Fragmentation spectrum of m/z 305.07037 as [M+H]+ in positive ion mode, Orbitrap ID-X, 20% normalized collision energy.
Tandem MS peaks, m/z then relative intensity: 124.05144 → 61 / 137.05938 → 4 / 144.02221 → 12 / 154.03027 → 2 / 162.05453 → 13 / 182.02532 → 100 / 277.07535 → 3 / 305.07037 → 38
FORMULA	C13H12N4O3S
NAME	7-[(4-methoxyphenoxy)methyl]-3-methyl-4H-[1,3,4]thiadiazolo[2,3-c][1,2,4]triazin-4-one
SMILES	O(Cc1nn2c(=O)c(C)nnc2s1)c1ccc(OC)cc1
